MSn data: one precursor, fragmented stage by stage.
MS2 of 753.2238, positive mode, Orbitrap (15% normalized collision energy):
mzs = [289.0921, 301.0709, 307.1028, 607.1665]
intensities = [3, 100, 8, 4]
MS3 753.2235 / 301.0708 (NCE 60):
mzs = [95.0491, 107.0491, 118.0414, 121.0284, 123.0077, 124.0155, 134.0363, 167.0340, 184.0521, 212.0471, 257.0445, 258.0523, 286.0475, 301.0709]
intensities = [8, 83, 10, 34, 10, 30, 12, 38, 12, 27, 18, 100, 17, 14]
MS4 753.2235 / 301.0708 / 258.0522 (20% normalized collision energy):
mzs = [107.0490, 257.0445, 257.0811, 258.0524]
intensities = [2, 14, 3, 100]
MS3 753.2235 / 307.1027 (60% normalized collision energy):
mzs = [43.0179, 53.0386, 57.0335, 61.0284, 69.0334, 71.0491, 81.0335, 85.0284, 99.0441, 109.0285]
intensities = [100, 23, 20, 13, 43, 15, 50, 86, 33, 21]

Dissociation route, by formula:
C34H41O19+, minus C18H28O13 gives C16H13O6+, minus C2H3O gives C14H10O5+
C34H41O19+, minus C22H22O10 gives C12H19O9+
Q: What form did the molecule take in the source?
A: [M+H]+
Q: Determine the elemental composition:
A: C34H40O19
Q: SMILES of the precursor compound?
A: COc1cc(O)c2c(=O)c(OC3OC(COC(=O)CC(C)(O)CC(=O)O)C(OC4OC(C)C(O)C(O)C4O)C(O)C3O)c(-c3ccc(O)cc3)oc2c1
